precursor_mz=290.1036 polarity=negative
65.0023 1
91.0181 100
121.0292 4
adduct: [M-H]-
candidate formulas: C15H17NO5 (+0.7 ppm), C16H13N5O (-3.9 ppm), C8H14FN7O4 (+6.0 ppm), C13H14FN5O2 (-7.8 ppm), C19H17NS (+9.3 ppm); 29 CHNOPSFCl formulas within 10 ppm
formula: C15H17NO5
name: 2-[1-(1,3-dioxaindane-4-carbonyl)piperidin-2-yl]acetic acid
smiles: C1CCN(C(=O)c2cccc3c2OCO3)C(CC(=O)O)C1
instrument: Bruker timsTOF Pro 2
collision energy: 40 eV
ccs: 177.6
